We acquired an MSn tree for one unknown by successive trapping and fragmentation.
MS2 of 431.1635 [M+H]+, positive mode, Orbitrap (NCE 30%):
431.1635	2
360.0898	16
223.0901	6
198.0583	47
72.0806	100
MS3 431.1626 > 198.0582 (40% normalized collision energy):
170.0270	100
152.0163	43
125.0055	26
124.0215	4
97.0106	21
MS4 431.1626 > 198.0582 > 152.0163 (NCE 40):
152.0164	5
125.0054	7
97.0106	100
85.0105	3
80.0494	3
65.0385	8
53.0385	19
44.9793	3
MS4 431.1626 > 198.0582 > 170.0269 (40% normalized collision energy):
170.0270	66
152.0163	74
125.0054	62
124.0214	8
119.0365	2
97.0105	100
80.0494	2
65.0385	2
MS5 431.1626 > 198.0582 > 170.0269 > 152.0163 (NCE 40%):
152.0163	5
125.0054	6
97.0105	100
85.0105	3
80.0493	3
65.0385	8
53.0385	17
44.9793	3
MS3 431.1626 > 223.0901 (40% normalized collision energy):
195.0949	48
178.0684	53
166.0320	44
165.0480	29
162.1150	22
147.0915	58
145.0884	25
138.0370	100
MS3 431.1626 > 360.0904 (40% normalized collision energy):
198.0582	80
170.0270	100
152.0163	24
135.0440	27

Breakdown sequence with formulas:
C22H27N2O5S+ -(C13H15NO3)-> C9H12NO2S+ -(C2H6O)-> C7H6NOS+
C22H27N2O5S+ -(C13H15NO3)-> C9H12NO2S+ -(C2H4)-> C7H8NO2S+ -(H2O)-> C7H6NOS+
C22H27N2O5S+ -(C11H12O4)-> C11H15N2OS+
C22H27N2O5S+ -(C4H9N)-> C18H18NO5S+
FORMULA	C22H26N2O5S
SMILES	CCOC(=O)c1c(NC(=O)Cc2ccc3c(c2)OCO3)sc2c1CCN(C(C)C)C2
